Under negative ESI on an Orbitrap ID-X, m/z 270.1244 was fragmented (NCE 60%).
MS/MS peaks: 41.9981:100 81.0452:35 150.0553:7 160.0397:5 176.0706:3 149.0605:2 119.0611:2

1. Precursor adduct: [M-H]-
2. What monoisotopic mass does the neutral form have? 271.1321
3. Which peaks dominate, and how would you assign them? 160.0397 C9H6NO2-, 150.0553 C8H8NO2-, 81.0452 C4H5N2-, 41.9981 CNO-
4. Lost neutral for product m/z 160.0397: C6H10N2
5. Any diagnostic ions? 41.9981 = cyanate
6. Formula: C15H17N3O2
7. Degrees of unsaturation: 9
8. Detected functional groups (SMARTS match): amide, methoxy, benzene ring, imidazole
9. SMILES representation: c1(C(=O)NC2CCc3nc[nH]c3C2)cccc(OC)c1
